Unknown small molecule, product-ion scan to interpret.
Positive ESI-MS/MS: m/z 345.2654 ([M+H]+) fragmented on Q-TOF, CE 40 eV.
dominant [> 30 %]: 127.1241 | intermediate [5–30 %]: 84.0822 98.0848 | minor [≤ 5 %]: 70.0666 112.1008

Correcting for [M+H]+, the parent compound comes out at 345.2654 - 1.0073 = 344.2581 Da.
Of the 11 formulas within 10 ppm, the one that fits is C20H32N4O (+1.5 ppm, RDBE 7).
Given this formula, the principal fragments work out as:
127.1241 C7H15N2+, loss of C13H18N2O
112.1008 C6H12N2+, loss of C14H21N2O
98.0848 C5H10N2+, loss of C15H23N2O
84.0822 C5H10N+, loss of C15H23N3O; tetrahydropyridinium (piperidine type)
70.0666 C4H8N+, loss of C16H25N3O
Fragments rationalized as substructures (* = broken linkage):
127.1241 *C(C)N1CCN(C)CC1
98.0848 *N1CCN(C)CC1
The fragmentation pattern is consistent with Cc1ccc(NC2CCN(C(=O)C(C)N3CCN(C)CC3)CC2)cc1, formula C20H32N4O.
